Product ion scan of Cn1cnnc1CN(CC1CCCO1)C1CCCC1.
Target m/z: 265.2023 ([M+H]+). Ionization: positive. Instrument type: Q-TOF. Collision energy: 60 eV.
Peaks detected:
mzs = [68.0501,70.0653,71.0494,79.0551,80.0505,81.0578,83.0491,84.0813,85.0651,86.0598,86.0974,94.0648,95.0880,96.0815,114.0919,182.1536]
intensities = [9,100,8,5,32,13,35,18,16,10,8,11,3,40,34,5]
assignment = ["C4H6N+","C4H8N+","C4H7O+","C6H7+","C5H6N+","C5H7N+","C5H7O+","C5H10N+","C5H9O+","","C5H12N+","C6H8N+","","C6H10N+","C6H12NO+","C11H20NO+"]
Ion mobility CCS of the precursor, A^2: 163.2
